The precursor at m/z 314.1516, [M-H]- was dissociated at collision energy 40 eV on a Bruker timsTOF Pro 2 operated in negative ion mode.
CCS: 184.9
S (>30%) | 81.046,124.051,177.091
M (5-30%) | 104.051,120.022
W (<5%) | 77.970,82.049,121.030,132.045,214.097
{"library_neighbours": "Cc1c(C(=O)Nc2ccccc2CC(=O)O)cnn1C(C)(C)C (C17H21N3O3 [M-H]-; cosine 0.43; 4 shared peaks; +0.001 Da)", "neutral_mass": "315.1583", "candidate_formulas": "C17H21N3O3 (+1.9 ppm), C10H26N3O6P (+9.4 ppm), C15H20F3N3O (+9.6 ppm); 34 CHNOPSFCl formulas within 10 ppm", "formula": "C17H21N3O3", "fragments": "177.091 C11H13O2-; 132.045 C8H6NO-; 124.051 C5H6N3O-; 121.030 C7H5O2-; 104.051 C7H6N-; 81.046 C4H5N2-", "name": "tert-butyl 3-{[(1-methyl-1H-pyrazol-5-yl)formamido]methyl}benzoate", "smiles": "Cn1nccc1C(=O)NCc1cccc(C(=O)OC(C)(C)C)c1"}
